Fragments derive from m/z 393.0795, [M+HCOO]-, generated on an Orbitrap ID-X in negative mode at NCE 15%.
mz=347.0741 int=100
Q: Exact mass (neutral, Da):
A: 348.0814
Q: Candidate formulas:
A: C13H20N2O5S2 (-0.2 ppm), C12H18FN4O3PS (-2.4 ppm), C11H17ClF4N4S (+4.1 ppm); 59 CHNOPSFCl formulas within 5 ppm
Q: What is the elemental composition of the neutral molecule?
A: C13H20N2O5S2
Q: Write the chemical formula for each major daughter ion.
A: 347.0741 C13H19N2O5S2-
Q: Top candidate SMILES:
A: COC1CC(NS(=O)(=O)c2cccc(S(N)(=O)=O)c2)C1(C)C
